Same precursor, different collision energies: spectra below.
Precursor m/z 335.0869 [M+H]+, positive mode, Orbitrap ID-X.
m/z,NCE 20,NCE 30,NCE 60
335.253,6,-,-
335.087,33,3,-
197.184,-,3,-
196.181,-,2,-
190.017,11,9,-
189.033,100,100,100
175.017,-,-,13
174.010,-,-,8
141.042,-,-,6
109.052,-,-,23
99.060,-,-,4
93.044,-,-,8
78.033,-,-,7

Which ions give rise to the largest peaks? 189.033 C6H9N2O3S+; 175.017 C5H7N2O3S+; 109.052 C6H7NO+. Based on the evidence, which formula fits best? C13H16F2N2O4S. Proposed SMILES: C1CC(C(=O)NS(=O)(=O)c2ccc(OC)nc2)CCC1(F)F.
